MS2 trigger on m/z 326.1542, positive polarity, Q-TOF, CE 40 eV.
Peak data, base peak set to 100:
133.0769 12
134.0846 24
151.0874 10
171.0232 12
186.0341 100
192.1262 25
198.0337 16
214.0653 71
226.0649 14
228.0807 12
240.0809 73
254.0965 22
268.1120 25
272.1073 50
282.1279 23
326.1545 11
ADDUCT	[M+H]+
NEUTRAL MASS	325.1460
PRECURSOR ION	C15H24N3O3S+
FORMULA	C15H23N3O3S
RDBE	6
GROUPS	aniline nitrogen, sulfonamide, pyridine
SMILES	CC1CN(c2ccc(S(=O)(=O)NCC3CC3)cn2)CCCO1
NAME	N-(cyclopropylmethyl)-6-(2-methyl-1,4-oxazepan-4-yl)pyridine-3-sulfonamide
